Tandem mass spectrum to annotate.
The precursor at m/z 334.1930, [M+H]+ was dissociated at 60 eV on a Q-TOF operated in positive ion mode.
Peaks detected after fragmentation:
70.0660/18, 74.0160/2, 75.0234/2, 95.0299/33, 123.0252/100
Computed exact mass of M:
333.1853
Formula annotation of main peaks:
123.0252 C7H4FO+, 95.0299 C6H4F+, 70.0660 C4H8N+
The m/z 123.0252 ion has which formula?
C7H4FO+
Lost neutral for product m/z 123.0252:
C11H21N3O
Which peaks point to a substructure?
70.0660 = pyrrolinium (proline/pyrrolidine immonium)
Give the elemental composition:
C18H24FN3O2
Candidate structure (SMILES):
O=C(NCC1CCCN(C(=O)c2ccc(F)cc2)C1)C1CCCN1
